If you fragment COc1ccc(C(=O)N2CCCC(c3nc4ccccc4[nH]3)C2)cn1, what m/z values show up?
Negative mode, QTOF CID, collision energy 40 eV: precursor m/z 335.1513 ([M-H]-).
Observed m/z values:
- Low [<5%]: 226.0986 [C13H12N3O-],151.0514 [C7H7N2O2-]
- Mid [5-30%]: 333.1355,319.1203 [C18H15N4O2-],303.1251 [C18H15N4O-],276.1141 [C17H14N3O-],198.1039 [C12H12N3-],185.0721 [C11H9N2O-],183.0929 [C12H11N2-],170.0724 [C10H8N3-],169.0770 [C11H9N2-],156.0695 [C10H8N2-],143.0617 [C9H7N2-],133.0413 [C7H5N2O-],130.0542 [C8H6N2-],121.0168,117.0462 [C7H5N2-],93.0221
- High [>30%]: 335.1518 [C19H19N4O2-],171.0931 [C11H11N2-]
